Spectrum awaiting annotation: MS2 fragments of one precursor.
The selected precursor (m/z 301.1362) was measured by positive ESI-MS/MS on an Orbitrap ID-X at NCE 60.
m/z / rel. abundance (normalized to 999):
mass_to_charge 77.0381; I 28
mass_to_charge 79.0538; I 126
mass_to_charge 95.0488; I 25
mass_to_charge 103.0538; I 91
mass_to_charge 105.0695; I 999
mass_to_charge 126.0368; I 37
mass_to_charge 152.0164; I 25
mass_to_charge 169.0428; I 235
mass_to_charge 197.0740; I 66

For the [M+H]+ case the neutral comes to 301.1362 - 1.0073 = 300.1289 Da.
19 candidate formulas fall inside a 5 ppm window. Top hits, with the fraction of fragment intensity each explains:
C15H22FO3P -0.5 ppm, 96%
C7H18F2N8OS -1.0 ppm, 82%
C16H22ClFO2 -1.0 ppm, 96%
C9H16N8O4 -1.8 ppm, 82%
C17H20N2OS -2.4 ppm, 100%
Anyone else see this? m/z 152.0164 fits C7H6NOS+ from C17H20N2OS but nothing from C15H22FO3P.
The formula C17H20N2OS best accounts for the observed fragments, at -2.4 ppm and RDBE 9.
The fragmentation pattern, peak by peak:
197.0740 C9H13N2OS+, loss of C8H8
169.0428 C7H9N2OS+, loss of C10H12
105.0695 C8H9+, loss of C9H12N2OS
103.0538 C8H7+, loss of C9H14N2OS
79.0538 C6H7+, loss of C11H14N2OS
Q: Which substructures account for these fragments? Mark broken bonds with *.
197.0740 *n1c2c(c(SCC)nc1=O)CCC2
169.0428 *Sc1nc(=O)n(*)c2c1CCC2
105.0695 *CCc1ccccc1
103.0538 *CCc1ccccc1
Solution: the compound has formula C17H20N2OS and SMILES CCSc1nc(=O)n(CCc2ccccc2)c2c1CCC2.
Similar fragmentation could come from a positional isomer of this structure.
